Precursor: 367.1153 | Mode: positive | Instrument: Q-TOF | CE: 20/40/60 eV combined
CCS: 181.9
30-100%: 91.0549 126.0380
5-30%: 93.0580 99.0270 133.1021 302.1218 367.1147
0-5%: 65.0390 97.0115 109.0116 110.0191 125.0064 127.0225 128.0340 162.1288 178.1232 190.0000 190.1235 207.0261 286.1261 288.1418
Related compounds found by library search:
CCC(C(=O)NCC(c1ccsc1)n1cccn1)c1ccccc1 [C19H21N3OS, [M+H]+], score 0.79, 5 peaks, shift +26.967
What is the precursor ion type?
[M+H]+
Composition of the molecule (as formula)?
C17H22N2O3S2
Anything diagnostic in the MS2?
91.0549 = benzyl/tropylium
What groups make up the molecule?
amide, sulfonamide, benzene ring, thiophene
Translate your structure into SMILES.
CCCC(C(=O)NCCc1ccc(S(N)(=O)=O)s1)c1ccccc1
Proposed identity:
2-phenyl-N-[2-(5-sulfamoylthiophen-2-yl)ethyl]pentanamide
